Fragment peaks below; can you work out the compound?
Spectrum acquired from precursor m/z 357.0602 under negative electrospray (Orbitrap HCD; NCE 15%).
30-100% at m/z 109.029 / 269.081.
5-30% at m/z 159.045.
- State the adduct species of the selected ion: [M-H]-
- What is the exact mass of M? 358.0689
- Formula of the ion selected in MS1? C18H13O8-
- Exercise: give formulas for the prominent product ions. 269.081 C16H13O4-, 159.045 C10H7O2-, 109.029 C6H5O2-
- Formula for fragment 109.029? C6H5O2-
- Going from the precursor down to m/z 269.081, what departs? C2O4
- From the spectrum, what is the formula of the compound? C18H14O8
- rdbe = 12
- Compound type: Phenylpropanoids and polyketides / Stilbenes
- What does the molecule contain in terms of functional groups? carboxylic acid, phenol, benzene ring
- 2D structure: O=C(O)C=Cc1ccc(O)c(O)c1C(=Cc1ccc(O)c(O)c1)C(=O)O
